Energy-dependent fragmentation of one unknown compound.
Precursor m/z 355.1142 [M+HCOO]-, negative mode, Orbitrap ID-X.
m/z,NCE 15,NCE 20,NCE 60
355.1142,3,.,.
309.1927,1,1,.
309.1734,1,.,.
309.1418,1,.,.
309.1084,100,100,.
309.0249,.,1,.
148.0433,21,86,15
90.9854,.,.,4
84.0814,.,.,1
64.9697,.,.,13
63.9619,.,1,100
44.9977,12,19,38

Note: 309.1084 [C12H19F2N2O3S-] is the top peak at low CE, replaced by 63.9619 [O2S-] once the energy is high.
- Annotate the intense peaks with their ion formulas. 309.1084 C12H19F2N2O3S-; 148.0433 C5H10NO2S-; 64.9697 HO2S-; 63.9619 O2S-
- What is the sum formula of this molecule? C12H20F2N2O3S
- Deduced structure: O=C(NC1CCC(F)(F)CC1)N1CCCS(=O)(=O)CC1
